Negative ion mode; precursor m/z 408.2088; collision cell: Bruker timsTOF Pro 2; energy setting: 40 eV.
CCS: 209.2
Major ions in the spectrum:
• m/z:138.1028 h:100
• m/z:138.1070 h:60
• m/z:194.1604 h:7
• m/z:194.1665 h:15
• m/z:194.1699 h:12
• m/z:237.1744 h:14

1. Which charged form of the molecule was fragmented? [M+HCOO]-
2. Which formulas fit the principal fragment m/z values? 194.1665 C11H20N3-, 138.1028 C7H12N3-
3. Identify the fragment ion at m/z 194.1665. C11H20N3-
4. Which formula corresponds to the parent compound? C18H29N5OS
5. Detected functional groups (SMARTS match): urea; pyrazole; thiazole
6. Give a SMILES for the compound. c1csc(C(C)CNC(=O)Nc2cc(C(C)(C)C)nn2C(C)(C)C)n1
